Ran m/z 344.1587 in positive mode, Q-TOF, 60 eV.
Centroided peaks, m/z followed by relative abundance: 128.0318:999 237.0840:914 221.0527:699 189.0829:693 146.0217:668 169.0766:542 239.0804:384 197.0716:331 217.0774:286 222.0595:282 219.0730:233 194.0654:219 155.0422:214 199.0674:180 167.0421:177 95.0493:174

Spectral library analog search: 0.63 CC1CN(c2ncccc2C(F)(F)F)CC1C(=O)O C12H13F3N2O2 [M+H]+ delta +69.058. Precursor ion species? [M+H]+. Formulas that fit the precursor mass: C16H20F3N3O2 (+1.9 ppm), C12H27Cl2N5O2 (-8.0 ppm), C15H22FN3O5 (-8.5 ppm), C22H18FN3 (+8.6 ppm); 52 CHNOPSFCl formulas within 10 ppm. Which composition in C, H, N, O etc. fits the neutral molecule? C16H20F3N3O2. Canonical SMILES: CC1CN(c2ncccc2C(F)(F)F)CC1C(=O)N1CCOCC1.
